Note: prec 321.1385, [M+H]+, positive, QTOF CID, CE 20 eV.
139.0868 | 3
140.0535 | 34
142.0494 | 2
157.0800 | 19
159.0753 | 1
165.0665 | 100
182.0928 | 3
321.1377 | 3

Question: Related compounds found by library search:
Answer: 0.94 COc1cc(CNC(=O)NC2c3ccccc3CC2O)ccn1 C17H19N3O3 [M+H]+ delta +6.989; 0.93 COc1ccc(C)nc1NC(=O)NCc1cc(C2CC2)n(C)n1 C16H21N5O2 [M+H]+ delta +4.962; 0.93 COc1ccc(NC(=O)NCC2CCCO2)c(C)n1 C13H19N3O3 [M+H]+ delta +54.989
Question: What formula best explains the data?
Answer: C15H20N4O2S
Question: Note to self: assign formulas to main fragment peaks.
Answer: 182.0928 C8H12N3O2+; 165.0665 C8H9N2O2+; 157.0800 C7H13N2S+; 140.0535 C7H10NS+
Question: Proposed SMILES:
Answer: CCc1nc(C(C)NC(=O)Nc2nc(C)ccc2OC)cs1
